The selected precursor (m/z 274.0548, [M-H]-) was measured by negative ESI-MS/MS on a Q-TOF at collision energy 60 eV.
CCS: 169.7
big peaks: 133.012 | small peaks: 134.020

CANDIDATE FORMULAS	C14H13NO3S (+1.7 ppm), C8H19Cl2N3OS (-1.9 ppm), C11H14FNO4S (-2.5 ppm), C11H12ClF2N3O (-5.9 ppm), C6H18ClN5OS2 (-7.5 ppm); 33 CHNOPSFCl formulas within 10 ppm
FORMULA	C14H13NO3S
FRAGMENTS	133.012 C8H5S-
SMILES	O=C(O)C1CCN(C(=O)c2cc3ccccc3s2)C1
